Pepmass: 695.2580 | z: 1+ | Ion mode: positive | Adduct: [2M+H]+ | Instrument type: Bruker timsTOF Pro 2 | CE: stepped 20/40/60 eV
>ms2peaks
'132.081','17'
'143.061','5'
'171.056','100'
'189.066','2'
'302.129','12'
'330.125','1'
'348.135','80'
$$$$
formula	C20H17N3O3
smiles	O=C(O)C1Cc2ccccc2CN1C(=O)c1cccc(-n2cccn2)c1
